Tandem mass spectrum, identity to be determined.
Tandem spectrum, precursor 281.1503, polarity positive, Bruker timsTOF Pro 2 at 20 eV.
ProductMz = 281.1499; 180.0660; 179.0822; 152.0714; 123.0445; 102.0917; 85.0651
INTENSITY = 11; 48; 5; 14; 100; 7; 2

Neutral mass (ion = [M+H]+): 281.1503 - 1.0073 = 280.1430 Da.
19 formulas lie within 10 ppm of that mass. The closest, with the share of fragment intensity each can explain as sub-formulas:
C14H20N2O4 +2.6 ppm, 100%
C9H21ClN6O2 +5.6 ppm, 32%
C8H21N6O3P +6.2 ppm, 35%
Most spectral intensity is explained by C14H20N2O4; it sits at +2.6 ppm with RDBE 6.
Fragment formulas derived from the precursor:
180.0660 C9H10NO3+, loss of C5H11NO
179.0822 C9H11N2O2+, loss of C5H10O2
152.0714 C8H10NO2+, loss of C6H11NO2
123.0445 C7H7O2+, loss of C7H14N2O2
102.0917 C5H12NO+, loss of C9H9NO3
Pretty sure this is 2-[(2,5-dimethylfuran-3-yl)formamido]-N-(3-methyloxolan-3-yl)acetamide, C14H20N2O4, SMILES Cc1cc(C(=O)NCC(=O)NC2(C)CCOC2)c(C)o1.
